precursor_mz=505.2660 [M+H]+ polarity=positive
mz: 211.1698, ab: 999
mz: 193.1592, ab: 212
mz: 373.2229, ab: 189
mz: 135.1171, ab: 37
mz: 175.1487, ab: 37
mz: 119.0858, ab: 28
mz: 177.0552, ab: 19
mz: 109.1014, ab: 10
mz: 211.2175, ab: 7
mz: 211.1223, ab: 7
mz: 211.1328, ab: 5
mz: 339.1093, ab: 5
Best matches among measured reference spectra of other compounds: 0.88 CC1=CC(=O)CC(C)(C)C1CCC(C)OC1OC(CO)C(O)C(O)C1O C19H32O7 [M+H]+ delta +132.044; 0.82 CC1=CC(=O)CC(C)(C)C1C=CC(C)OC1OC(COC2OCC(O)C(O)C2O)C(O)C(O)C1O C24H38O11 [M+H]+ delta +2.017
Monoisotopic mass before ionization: 504.2571
What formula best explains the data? C24H40O11
Which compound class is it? Lipids and lipid-like molecules > Fatty Acyls > Fatty acyl glycosides
How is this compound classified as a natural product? Terpenoids > Apocarotenoids > Apocarotenoids(ε-)
Groups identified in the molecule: ketone; alcohol; glycoside
Candidate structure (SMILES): CC1=CC(=O)CC(C)(C)C1CCC(C)OC1OC(COC2OCC(O)C(O)C2O)C(O)C(O)C1O
Name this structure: 2-Cyclohexen-1-one, 3,5,5-trimethyl-4-(3-((6-O-beta-D-xylopyranosyl-beta-D-glucopyranosyl)oxy)butyl)-
Organisms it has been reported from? Salacia chinensis
Which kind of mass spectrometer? Orbitrap ID-X
Which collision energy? NCE 15%
